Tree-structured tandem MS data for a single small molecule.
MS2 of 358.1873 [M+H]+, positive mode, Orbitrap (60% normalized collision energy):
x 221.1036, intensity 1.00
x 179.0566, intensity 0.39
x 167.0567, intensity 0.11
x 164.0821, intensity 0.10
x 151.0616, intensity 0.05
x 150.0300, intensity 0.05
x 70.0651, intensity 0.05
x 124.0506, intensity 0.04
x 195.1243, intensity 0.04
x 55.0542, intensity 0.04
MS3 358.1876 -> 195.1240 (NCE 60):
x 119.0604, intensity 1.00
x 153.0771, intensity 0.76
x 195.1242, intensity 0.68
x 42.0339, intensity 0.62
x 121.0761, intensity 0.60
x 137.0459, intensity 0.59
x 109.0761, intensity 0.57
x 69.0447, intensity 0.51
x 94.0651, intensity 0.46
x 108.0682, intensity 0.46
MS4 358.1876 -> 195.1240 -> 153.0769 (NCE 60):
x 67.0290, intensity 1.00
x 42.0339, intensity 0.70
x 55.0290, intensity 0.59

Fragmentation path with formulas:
C18H24N5O3+ -(C9H9NO2)-> C9H15N4O+ -(C3H6)-> C6H9N4O+
{"formula": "C18H23N5O3", "smiles": "COc1ccc(NC(=O)Nc2cnc(OC)nc2N2CCCC2)c(C)c1"}
